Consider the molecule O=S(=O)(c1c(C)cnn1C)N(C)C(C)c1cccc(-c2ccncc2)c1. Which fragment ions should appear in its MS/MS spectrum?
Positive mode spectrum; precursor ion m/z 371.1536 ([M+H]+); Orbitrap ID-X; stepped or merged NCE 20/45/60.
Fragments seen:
msms:
- {Mz: 56.049, intensity: 22, annotation: "C3H6N+"}
- {Mz: 93.996, intensity: 24, annotation: "CH4NO2S+"}
- {Mz: 97.076, intensity: 386, annotation: "C5H9N2+"}
- {Mz: 155.073, intensity: 67, annotation: "C11H9N+"}
- {Mz: 182.097, intensity: 243, annotation: "C13H12N+"}
- {Mz: 183.104, intensity: 63, annotation: "C13H13N+"}
- {Mz: 190.064, intensity: 232, annotation: "C6H12N3O2S+"}
- {Mz: 197.107, intensity: 999, annotation: "C13H13N2+"}
- {Mz: 371.153, intensity: 462, annotation: "C19H23N4O2S+"}
